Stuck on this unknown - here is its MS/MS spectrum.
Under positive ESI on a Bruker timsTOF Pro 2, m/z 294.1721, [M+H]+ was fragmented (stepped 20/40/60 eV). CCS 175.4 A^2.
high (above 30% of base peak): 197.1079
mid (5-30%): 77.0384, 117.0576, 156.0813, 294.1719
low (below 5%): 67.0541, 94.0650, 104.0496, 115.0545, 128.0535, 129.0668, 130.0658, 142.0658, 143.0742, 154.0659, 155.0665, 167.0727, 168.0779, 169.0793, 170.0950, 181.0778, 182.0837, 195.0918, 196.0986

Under [M+H]+, neutral M equals 294.1721 - 1.0073 = 293.1648 Da.
The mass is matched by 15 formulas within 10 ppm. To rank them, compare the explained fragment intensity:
C17H19N5 +2.7 ppm, 91%
C9H23N7O2S +4.9 ppm, 80%
C13H27NO4S -4.3 ppm, 64%
C13H24FNO5 +3.3 ppm, 63%
C14H20FN5O -1.2 ppm, 34%
Fragments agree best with C17H19N5, which has 11 rings plus double bonds and a +2.7 ppm error.
Going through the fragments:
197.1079 C13H13N2+, loss of C4H7N3
104.0496 C7H6N+, loss of C10H14N4
77.0384 C6H5+, loss of C11H15N5; phenyl
Q: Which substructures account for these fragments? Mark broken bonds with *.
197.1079 *Cc1nn(-c2ccccc2)c2c1CCC2
77.0384 *c1ccccc1
Formula C17H19N5 - structure Cc1nc(C)n(Cc2nn(-c3ccccc3)c3c2CCC3)n1.
